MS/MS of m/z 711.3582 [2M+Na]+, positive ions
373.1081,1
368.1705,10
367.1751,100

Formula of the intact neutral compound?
C18H24N4O3
Instrument:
Bruker timsTOF Pro 2
Energy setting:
40 eV
CCS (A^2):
247.7
